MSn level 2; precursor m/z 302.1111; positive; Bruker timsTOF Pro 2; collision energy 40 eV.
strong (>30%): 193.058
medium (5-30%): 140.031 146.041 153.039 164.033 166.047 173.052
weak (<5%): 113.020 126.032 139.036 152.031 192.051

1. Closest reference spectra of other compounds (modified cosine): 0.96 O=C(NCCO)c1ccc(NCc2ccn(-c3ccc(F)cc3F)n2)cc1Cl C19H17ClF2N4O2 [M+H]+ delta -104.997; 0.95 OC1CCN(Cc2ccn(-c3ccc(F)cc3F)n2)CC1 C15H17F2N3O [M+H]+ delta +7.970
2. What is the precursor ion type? [M+H]+
3. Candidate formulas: C15H18ClF2NO (-2.2 ppm), C16H13F2N3O (+3.8 ppm), C9H19NO10 (+9.7 ppm); 39 CHNOPSFCl formulas within 10 ppm
4. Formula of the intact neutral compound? C16H13F2N3O
5. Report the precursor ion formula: C16H14F2N3O+
6. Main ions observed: 193.058 C10H7F2N2+; 164.033 C9H4F2N+; 146.041 C9H5FN+
7. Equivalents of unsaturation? 11
8. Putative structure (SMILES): c1cc(C)cc(=O)n1Cc1ccn(-c2ccc(F)cc2F)n1
